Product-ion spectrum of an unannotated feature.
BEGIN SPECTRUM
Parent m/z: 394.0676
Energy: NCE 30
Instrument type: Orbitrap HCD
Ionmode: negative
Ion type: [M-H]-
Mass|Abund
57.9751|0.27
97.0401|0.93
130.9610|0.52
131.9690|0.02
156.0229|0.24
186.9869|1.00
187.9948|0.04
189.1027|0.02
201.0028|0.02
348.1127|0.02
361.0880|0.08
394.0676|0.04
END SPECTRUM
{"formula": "C20H17N3O2S2", "groups": "amide; ketone; thioether; benzene ring", "smiles": "CCC(=O)Nc1nnc(SCC(=O)c2ccc3c(c2)Cc2ccccc2-3)s1"}
